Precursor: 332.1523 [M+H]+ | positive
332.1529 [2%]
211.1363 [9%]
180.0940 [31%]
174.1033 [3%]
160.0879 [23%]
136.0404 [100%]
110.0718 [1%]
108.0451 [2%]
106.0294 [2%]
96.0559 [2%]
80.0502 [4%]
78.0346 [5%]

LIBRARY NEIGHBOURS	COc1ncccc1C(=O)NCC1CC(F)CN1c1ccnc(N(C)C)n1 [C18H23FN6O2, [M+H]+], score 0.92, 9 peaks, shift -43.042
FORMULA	C16H18FN5O2
FRAGMENTS	180.0940 C9H11FN3+, 136.0404 C7H6NO2+
SMILES	COc1ncccc1C(=O)NCC1CC(F)CN1c1cccnn1
INSTRUMENT	Bruker timsTOF Pro 2
COLLISION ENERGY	40 eV
CCS	176.1
